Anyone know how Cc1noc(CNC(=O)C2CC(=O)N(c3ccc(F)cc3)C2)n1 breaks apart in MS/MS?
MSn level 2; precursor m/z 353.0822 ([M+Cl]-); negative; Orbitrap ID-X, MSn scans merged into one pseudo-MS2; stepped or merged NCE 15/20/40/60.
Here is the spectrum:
194.0562,100 82.0297,71 317.1042,65 41.9983,45
353.0810,21 110.0247,19 98.0246,14 109.0407,13
96.0454,6 97.0406,6 71.0249,6 52.0191,6
125.0357,5 96.0091,5 204.0464,4 96.0203,4
